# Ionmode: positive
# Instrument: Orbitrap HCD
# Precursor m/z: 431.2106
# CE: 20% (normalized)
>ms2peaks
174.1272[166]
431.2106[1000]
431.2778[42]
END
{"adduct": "[M+H]+", "neutral_mass": "430.2039", "formula": "C22H30N4O3S", "groups": "lactam, tertiary amine, sulfonamide, benzene ring, piperidine", "smiles": "CCN1CCCn2cc(S(=O)(=O)NC3CCN(Cc4ccccc4)CC3)cc2C1=O", "name": "N-(1-BENZYLPIPERIDIN-4-YL)-2-ETHYL-1-OXO-1H,2H,3H,4H,5H-PYRROLO[1,2-A][1,4]DIAZEPINE-8-SULFONAMIDE"}
